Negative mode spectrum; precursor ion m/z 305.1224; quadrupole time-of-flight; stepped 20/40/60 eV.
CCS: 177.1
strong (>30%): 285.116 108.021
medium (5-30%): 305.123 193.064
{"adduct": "[M-H]-", "formula": "C15H16F2N4O", "fragments": "285.116 C15H14FN4O-; 108.021 C4H2N3O-", "smiles": "O=C(Nc1cnn(Cc2ccncc2)c1)C1CCC(F)(F)C1"}
